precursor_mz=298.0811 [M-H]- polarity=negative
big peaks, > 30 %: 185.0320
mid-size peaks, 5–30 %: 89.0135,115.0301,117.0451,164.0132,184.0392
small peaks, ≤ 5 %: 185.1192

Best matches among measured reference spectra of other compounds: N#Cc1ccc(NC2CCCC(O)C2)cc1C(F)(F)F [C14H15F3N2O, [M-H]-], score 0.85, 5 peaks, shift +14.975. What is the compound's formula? C13H12F3N3O2. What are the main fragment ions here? 185.0320 C8H4F3N2-; 184.0392 C11H6NO2-; 117.0451 C7H5N2-; 115.0301 C7H3N2-. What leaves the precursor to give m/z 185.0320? C5H7NO2. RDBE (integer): 8. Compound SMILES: N#Cc1ccc(N2CCOC(C(N)=O)C2)cc1C(F)(F)F. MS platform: Bruker timsTOF Pro 2. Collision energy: 60 eV. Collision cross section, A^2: 161.1.
